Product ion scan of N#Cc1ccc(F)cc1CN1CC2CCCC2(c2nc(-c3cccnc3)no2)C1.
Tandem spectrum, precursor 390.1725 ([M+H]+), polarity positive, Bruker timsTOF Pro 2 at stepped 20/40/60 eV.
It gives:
<79.054, 5> C6H7+; <81.070, 11> C6H9+; <109.065, 4>; <121.040, 6>; <134.040, 52> C8H5FN+; <136.056, 7> C8H7FN+; <151.067, 5> C8H8FN2+; <163.067, 8> C9H8FN2+; <214.098, 8> C12H12N3O+; <243.130, 59> C15H16FN2+; <271.124, 8> C16H16FN2O+; <390.174, 100> C22H21FN5O+
CCS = 191.1
